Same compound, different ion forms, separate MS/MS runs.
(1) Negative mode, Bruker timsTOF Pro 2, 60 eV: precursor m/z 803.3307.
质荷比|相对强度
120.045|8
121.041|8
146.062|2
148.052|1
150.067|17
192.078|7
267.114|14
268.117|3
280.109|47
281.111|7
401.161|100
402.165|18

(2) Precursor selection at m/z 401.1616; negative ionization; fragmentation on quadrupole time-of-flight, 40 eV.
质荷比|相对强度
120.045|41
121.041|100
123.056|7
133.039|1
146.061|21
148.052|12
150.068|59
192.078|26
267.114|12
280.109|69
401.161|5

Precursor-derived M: 402.1690 from 803.3307 as [2M-H]-, 402.1689 from 401.1616 as [M-H]-.
Which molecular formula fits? C23H22N4O3
Which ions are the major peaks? from the [M-H]- precursor, 280.109 C16H14N3O2-, 192.078 C9H10N3O2-, 150.068 C7H8N3O-, 121.041 C6H5N2O-, 120.045 C7H6NO-
Deduced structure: c1cccc(C(CC(=O)N2CCc3nc[nH]c(=O)c3C2)NC(=O)c2ccccc2)c1
